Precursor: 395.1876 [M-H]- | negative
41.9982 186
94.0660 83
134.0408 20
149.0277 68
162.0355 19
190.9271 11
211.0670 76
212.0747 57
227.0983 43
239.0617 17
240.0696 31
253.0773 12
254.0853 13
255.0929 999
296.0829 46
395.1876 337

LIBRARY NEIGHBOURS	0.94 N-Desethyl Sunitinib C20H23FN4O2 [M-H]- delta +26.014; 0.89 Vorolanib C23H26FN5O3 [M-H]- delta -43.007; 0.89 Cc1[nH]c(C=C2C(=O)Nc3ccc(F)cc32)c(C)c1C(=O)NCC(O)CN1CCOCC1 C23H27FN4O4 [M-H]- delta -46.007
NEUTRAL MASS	396.1962
FORMULA	C22H25FN4O2
FRAGMENTS	227.0983 C14H12FN2-, 212.0747 C13H9FN2-, 211.0670 C13H8FN2-, 94.0660 C6H8N-, 41.9982 CNO-
SMILES	Cc1[nH]c(C=C2C(=O)Nc3ccc(F)cc32)c(C)c1C(=O)NCCN1CCCC1
NAME	Toceranib
INSTRUMENT	Orbitrap ID-X, MSn scans merged into one pseudo-MS2
COLLISION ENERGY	merged NCE 20/40/45/60
